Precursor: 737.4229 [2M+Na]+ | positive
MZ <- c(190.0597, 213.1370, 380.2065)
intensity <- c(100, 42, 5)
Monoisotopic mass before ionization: 357.2165. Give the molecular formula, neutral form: C19H27N5O2. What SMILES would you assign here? C(COC)n1ccc(NC(=O)N(C)C2CCCN(c3ccccc3)C2)n1. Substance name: 3-[1-(2-methoxyethyl)-1H-pyrazol-3-yl]-1-methyl-1-(1-phenylpiperidin-3-yl)urea. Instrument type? Bruker timsTOF Pro 2. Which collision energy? 60 eV. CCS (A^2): 254.7.
